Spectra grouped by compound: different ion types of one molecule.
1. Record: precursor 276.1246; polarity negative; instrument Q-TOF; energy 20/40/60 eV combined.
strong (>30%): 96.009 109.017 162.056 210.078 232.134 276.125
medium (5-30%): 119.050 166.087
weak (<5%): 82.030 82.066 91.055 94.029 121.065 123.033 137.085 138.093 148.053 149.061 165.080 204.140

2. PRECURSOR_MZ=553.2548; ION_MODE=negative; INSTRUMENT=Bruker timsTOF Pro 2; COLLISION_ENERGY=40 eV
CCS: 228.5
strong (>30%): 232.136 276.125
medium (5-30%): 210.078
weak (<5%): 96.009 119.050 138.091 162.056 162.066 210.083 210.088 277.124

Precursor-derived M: 277.1319 from 276.1246 as [M-H]-; 277.1310 from 553.2548 as [2M-H]-.
{"formula": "C15H19NO4", "fragments": "from the [M-H]- precursor, 232.134 C14H18NO2-, 210.078 C10H12NO4-, 162.056 C9H8NO2-, 109.017 C5H3NO2-, 96.009 C4H2NO2-", "smiles": "CC(C)CC(C(=O)O)N1C(=O)C2C3C=CC(C3)C2C1=O"}
